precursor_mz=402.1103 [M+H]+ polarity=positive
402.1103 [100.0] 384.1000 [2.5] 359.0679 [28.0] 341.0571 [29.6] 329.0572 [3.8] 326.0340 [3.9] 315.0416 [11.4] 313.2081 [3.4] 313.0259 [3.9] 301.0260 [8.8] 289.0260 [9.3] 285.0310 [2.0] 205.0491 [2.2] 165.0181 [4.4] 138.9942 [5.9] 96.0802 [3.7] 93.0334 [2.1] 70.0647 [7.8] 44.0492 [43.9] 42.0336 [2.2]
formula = C21H20ClNO5
fragments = 359.0679 C19H16ClO5+; 341.0571 C19H14ClO4+; 315.0416 C17H12ClO4+; 289.0260 C15H10ClO4+; 44.0492 C2H6N+
name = riviciclib
smiles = CN1CCC(c2c(O)cc(O)c3c(=O)cc(-c4ccccc4Cl)oc23)C1CO
instrument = Orbitrap ID-X, MSn scans merged into one pseudo-MS2
collision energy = NCE 20/40/45/60 merged
